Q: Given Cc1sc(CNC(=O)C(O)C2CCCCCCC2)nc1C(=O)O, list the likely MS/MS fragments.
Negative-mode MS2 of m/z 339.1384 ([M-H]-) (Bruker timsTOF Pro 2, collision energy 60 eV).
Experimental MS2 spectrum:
# +++ (> 30 %)
97.995	127.034 [C5H7N2S-]
# ++ (5–30 %)
111.003 [C4H3N2S-]	112.009
# + (≤ 5 %)
100.023 [C4H6NS-]
Collision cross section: 182.8
